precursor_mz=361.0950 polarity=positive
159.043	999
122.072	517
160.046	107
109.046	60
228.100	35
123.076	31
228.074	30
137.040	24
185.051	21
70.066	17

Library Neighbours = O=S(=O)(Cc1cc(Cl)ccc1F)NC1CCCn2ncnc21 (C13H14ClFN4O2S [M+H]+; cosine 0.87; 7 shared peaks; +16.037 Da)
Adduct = [M+H]+
Formula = C14H15F3N4O2S
Precursor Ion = C14H16F3N4O2S+
Fragments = 159.043 C8H6F3+
Groups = sulfonamide; benzene ring; trifluoromethyl
Smiles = O=S(=O)(Cc1ccccc1C(F)(F)F)NC1CCCn2ncnc21
Name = N-{5H,6H,7H,8H-[1,2,4]triazolo[1,5-a]pyridin-8-yl}-1-[2-(trifluoromethyl)phenyl]methanesulfonamide
Instrument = Bruker timsTOF Pro 2
Collision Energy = 40 eV
Ccs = 170.8
